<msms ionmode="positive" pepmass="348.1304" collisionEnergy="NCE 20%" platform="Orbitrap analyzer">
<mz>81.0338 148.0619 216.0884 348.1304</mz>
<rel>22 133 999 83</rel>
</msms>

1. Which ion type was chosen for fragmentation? [M+H]+
2. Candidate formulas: C15H17N5O5 (+0.4 ppm), C15H23ClFN3OS (-0.9 ppm), C17H27Cl2NS (-2.9 ppm); 37 CHNOPSFCl formulas within 5 ppm
3. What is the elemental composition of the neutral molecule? C15H17N5O5
4. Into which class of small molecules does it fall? Nucleosides, nucleotides, and analogues > Purine nucleosides
5. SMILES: OC1C(O)C(CO)OC1n1cnc2c(NCc3ccco3)ncnc21
6. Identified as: Kinetin riboside
